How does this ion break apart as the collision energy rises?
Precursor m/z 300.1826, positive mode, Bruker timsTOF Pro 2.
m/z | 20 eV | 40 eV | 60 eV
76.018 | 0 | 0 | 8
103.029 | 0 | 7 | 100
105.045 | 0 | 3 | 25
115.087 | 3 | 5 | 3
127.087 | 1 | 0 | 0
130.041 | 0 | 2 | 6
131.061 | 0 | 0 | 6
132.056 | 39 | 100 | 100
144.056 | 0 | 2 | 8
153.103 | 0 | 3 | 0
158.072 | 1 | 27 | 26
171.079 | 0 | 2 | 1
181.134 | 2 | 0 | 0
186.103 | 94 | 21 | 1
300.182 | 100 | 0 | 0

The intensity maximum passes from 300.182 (C16H22N5O+) at low energy to 132.056 (C7H6N3+) at high energy.
By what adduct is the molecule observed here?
[M+H]+
Top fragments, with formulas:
186.103 C11H12N3+, 158.072 C9H8N3+, 132.056 C7H6N3+, 105.045 C6H5N2+, 103.029 C6H3N2+
Which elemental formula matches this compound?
C16H21N5O
SMILES:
CCN1CCN(C2CCN(c3ccc(C#N)cn3)CC2)C1=O
